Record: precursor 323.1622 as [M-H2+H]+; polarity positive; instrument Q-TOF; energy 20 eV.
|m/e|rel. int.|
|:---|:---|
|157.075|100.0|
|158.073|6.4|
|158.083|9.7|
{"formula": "C17H20N6O", "fragments": "158.083 C10H10N2+, 158.073 C9H8N3+, 157.075 C10H9N2+", "smiles": "COC1CN(Cc2cnn(-c3ccccc3)c2)CC1c1c[nH]nn1"}
